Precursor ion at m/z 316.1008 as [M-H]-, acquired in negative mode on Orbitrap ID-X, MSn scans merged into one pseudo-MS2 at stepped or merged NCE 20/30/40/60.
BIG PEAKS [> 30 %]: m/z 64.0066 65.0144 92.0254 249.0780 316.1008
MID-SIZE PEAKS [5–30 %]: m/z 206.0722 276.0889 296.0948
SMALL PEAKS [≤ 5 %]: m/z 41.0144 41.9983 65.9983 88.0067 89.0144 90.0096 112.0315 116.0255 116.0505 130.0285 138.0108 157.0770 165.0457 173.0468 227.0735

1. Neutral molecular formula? C15H13F2N5O
2. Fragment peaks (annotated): 249.0780 C14H9N4O-, 92.0254 C4H2N3-, 65.0144 C3HN2-
3. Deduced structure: Cc1nn(-c2ccccc2)cc1C(=O)Nc1cnn(C(F)F)c1
